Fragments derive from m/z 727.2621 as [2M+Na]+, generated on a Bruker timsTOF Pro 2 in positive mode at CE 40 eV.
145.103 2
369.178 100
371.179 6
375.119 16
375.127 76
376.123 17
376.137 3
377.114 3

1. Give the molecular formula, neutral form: C19H20N4OS
2. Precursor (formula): C38H40N8NaO2S2+
3. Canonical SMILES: c1ccccc1CC(Sc1nnc(-c2ccc(CC)cc2)[nH]1)C(N)=O
